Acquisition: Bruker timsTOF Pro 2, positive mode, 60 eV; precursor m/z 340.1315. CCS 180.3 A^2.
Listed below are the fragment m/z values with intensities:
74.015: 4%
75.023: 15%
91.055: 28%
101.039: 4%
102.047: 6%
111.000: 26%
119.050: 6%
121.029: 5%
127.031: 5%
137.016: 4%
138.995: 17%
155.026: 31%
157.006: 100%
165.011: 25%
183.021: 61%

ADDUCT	[M+H]+
FORMULA	C17H22ClNO4
SMILES	c12cc(CN3C(C)CC(C(=O)O)CC3C)cc(Cl)c1OCCO2
